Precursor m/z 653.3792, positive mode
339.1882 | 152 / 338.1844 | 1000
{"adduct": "[2M+Na]+", "formula": "C18H25N3O2", "instrument": "Bruker timsTOF Pro 2", "collision_energy": "40 eV", "ccs": "256.2"}
